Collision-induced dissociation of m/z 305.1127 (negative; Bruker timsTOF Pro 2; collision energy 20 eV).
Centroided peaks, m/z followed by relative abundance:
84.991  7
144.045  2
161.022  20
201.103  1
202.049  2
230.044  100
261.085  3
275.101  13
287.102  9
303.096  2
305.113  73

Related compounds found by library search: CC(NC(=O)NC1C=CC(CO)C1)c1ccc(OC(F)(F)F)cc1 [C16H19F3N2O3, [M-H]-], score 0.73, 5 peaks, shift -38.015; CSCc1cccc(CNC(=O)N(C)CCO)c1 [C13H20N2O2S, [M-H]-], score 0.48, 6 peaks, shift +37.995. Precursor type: [M-H]-. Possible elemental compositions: C10H18F4N2O4 (-1.0 ppm), C11H22F3O4P (-2.6 ppm), C13H17F3N2O3 (+2.8 ppm), C11H14N8O3 (+3.6 ppm), C15H18N2O5 (-5.2 ppm); 39 CHNOPSFCl formulas within 10 ppm. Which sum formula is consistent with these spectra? C13H17F3N2O3. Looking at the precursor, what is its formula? C13H16F3N2O3-. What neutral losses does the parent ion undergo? H2O (water) to 287.102; CH2O (formaldehyde) to 275.101. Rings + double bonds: 5. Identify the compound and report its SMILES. OCCN(C)C(=O)NC(C)c1ccc(OC(F)(F)F)cc1.
